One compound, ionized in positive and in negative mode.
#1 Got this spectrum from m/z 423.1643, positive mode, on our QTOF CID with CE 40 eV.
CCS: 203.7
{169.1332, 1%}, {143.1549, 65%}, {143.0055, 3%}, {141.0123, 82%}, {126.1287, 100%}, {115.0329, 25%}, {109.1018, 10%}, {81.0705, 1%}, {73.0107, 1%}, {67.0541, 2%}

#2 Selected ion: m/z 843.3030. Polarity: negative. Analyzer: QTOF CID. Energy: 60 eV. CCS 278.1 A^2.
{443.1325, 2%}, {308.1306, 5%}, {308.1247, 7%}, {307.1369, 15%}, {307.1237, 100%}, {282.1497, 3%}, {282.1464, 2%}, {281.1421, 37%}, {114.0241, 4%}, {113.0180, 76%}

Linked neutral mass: 422.1570 from 423.1643 as [M+H]+, 422.1551 from 843.3030 as [2M-H]-
1. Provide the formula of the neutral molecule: C18H26N6O2S2
2. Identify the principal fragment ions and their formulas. from the [2M-H]- precursor, 307.1237 C14H19N4O2S-, 113.0180 C4H5N2S-
3. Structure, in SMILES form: Cc1cnc(NC(=O)NCC2CCCC(CNC(=O)Nc3ncc(C)s3)C2)s1
